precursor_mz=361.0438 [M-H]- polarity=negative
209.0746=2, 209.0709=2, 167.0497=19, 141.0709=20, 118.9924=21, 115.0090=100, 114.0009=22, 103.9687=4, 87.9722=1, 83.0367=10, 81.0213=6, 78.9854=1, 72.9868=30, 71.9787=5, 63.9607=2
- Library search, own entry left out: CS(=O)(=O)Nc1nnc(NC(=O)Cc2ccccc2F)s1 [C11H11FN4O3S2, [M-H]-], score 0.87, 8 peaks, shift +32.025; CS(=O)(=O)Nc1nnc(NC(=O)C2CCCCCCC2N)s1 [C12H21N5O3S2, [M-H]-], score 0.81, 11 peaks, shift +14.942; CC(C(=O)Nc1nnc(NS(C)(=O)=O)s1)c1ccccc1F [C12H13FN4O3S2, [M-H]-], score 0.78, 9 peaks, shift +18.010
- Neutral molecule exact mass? 362.0507
- Anyone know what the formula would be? C15H14N4O3S2
- Substructure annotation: amide, sulfonamide, benzene ring
- Structure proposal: CS(=O)(=O)Nc1nnc(NC(=O)Cc2ccc3ccccc3c2)s1
- Which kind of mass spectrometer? Bruker timsTOF Pro 2
- CE: 60 eV
- Collision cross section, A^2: 189.6
